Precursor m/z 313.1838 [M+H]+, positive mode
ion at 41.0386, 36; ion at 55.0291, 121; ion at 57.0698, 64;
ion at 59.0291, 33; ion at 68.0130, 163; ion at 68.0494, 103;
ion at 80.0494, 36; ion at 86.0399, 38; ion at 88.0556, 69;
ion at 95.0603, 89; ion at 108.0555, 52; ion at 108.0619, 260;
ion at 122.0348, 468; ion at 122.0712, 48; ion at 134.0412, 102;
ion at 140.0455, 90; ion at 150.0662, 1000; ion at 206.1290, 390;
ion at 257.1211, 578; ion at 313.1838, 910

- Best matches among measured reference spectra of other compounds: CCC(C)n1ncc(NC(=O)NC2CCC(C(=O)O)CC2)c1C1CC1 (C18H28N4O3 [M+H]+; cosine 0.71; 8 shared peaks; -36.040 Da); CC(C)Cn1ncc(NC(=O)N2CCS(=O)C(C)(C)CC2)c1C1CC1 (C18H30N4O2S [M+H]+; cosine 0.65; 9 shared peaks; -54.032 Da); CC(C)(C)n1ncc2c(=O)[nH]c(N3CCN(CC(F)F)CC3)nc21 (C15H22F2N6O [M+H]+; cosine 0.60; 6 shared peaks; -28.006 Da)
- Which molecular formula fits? C15H22F2N4O
- Which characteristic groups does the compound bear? urea; pyrrolidine; pyrazole
- Elucidated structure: CCC(C)n1ncc(NC(=O)N2CCC(F)(F)C2)c1C1CC1
- MS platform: Orbitrap ID-X, MSn scans merged into one pseudo-MS2
- Collision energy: merged NCE 20/30/40/60
